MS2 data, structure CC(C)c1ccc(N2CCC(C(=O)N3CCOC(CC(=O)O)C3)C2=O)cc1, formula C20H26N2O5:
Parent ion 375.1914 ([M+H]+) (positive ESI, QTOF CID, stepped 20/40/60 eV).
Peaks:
M/Z              Rel. Int. [%]
110.0604         49
128.0712         59
160.0764         39
188.0715         57
202.1231         44
230.1178         91
357.1813         26
375.1927         100
Collision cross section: 194.2
